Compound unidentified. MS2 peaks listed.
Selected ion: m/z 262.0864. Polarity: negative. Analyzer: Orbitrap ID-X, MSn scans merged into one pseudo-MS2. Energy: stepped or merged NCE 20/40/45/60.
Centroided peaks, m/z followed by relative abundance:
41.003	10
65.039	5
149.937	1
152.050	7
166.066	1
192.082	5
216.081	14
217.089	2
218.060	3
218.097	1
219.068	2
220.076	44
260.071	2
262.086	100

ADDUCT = [M-H]-
FORMULA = C17H13NO2
SMILES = n1ccc(C=Cc2cc(O)cc(O)c2)c2ccccc12
NAME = RV01
